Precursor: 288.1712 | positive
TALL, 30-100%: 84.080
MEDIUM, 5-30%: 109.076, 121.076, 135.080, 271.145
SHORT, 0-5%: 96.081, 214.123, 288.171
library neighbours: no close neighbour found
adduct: [M+H]+
candidate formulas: C7H23FN7O2P (+1.5 ppm), C16H21N3O2 (+1.9 ppm), C11H22ClN7 (+4.9 ppm); 10 CHNOPSFCl formulas within 5 ppm
formula: C16H21N3O2
fragments: 135.080 C9H11O+, 109.076 C6H9N2+, 84.080 C5H10N+
smiles: Cc1ccc(C)c(OCc2nc(C3(N)CCCC3)no2)c1
name: 1-{5-[(2,5-dimethylphenoxy)methyl]-1,2,4-oxadiazol-3-yl}cyclopentan-1-amine
instrument: Orbitrap ID-X
collision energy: NCE 15
